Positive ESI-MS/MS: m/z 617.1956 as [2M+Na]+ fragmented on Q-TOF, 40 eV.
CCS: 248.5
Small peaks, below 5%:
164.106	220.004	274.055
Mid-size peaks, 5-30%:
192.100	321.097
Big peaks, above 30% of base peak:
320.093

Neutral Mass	297.1035
Formula	C14H19NO4S
Fragments	320.093 C14H19NNaO4S+, 220.004 C8H7NNaO3S+, 192.100 C9H15NNaO2+
Smiles	CCOC1CC(NC(=O)c2ccsc2)(C(=O)O)C1(C)C
